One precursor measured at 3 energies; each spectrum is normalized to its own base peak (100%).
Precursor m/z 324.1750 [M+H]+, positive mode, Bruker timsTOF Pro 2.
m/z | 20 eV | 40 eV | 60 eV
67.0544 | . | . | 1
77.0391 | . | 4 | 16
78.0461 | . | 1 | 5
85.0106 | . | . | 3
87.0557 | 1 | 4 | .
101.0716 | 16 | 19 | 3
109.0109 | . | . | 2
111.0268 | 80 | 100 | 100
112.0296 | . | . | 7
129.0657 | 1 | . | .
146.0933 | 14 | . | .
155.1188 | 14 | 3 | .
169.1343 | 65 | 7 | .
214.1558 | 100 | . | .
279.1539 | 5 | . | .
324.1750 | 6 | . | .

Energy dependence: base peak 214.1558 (C10H20N3O2+) at low CE -> 111.0268 (C6H7S+) at high CE.
{"fragments": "214.1558 C10H20N3O2+, 169.1343 C9H17N2O+, 155.1188 C8H15N2O+, 146.0933 C5H12N3O2+, 111.0268 C6H7S+, 101.0716 C4H9N2O+, 77.0391 C6H5+", "formula": "C16H25N3O2S", "smiles": "CC(c1cccs1)N(C)C(=O)CN(CC(N)=O)C1CCCC1", "name": "2-[(carbamoylmethyl)(cyclopentyl)amino]-N-methyl-N-[1-(thiophen-2-yl)ethyl]acetamide"}
